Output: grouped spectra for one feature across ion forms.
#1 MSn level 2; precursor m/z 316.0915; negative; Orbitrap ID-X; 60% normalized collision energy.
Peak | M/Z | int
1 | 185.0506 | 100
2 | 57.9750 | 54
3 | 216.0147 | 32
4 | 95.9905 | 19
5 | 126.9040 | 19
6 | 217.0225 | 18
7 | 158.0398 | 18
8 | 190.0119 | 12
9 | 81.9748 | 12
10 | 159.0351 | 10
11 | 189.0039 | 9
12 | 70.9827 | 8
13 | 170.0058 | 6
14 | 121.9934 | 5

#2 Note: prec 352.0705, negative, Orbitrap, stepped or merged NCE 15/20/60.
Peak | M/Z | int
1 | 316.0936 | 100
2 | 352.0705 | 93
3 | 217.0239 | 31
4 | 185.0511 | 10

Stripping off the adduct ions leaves 317.0988 from 316.0915 as [M-H]-; 317.1011 from 352.0705 as [M+Cl]-.
Deduce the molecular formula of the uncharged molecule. C16H16FN3OS. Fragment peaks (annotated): from the [M-H]- precursor, 217.0225 C11H6FN2S-, 216.0147 C11H5FN2S-, 121.9934 C5H2N2S-. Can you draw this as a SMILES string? CC(C)(C)NC(=O)c1csc2nc(-c3ccc(F)cc3)cn12.
